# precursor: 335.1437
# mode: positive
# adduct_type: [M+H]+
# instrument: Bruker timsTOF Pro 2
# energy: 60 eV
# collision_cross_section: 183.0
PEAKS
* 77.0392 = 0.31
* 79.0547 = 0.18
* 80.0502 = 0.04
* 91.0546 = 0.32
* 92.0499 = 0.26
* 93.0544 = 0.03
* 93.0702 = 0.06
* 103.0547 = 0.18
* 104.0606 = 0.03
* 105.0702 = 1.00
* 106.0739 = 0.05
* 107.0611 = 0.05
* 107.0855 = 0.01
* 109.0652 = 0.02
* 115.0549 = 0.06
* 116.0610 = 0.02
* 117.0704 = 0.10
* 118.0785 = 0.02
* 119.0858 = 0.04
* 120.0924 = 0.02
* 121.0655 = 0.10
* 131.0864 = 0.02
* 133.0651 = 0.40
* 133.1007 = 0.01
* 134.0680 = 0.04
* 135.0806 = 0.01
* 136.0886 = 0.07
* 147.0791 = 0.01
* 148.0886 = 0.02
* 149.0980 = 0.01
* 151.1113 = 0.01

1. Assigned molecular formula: C17H22N2O3S
2. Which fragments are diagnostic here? 91.0546 = benzyl/tropylium, 77.0392 = phenyl
3. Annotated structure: COc1cc(C)c(C(C)C)cc1S(=O)(=O)NCc1ccccn1
